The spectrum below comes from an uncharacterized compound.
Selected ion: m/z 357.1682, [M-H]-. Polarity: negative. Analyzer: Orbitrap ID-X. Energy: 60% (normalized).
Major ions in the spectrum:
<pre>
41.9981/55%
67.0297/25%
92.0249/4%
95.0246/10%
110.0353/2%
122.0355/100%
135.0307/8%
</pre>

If [M-H]- is correct, the neutral compound is 357.1682 + 1.0073 = 358.1755 Da.
The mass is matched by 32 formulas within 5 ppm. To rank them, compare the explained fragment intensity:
C17H22N6O3 +0.4 ppm, 100%
C12H23ClN10O +2.8 ppm, 100%
C14H23FN6O4 -2.8 ppm, 100%
C11H23N10O2P +3.3 ppm, 100%
C15H27N4O4P -4.2 ppm, 100%
Fragment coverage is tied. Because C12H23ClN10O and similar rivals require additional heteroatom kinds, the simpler C17H22N6O3 is chosen (+0.4 ppm; RDBE 10).
Which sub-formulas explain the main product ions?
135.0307 C5H3N4O-, loss of C12H18N2O2
95.0246 C4H3N2O-, loss of C13H18N4O2
67.0297 C3H3N2-, loss of C14H18N4O3
41.9981 CNO-, loss of C16H21N5O2; cyanate
Hit: N-(1-cyclohexyl-5-oxopyrrolidin-3-yl)-2-{4-oxo-4H,5H-pyrazolo[1,5-d][1,2,4]triazin-5-yl}acetamide, C17H22N6O3, O=C(Cn1ncn2nccc2c1=O)NC1CC(=O)N(C2CCCCC2)C1
This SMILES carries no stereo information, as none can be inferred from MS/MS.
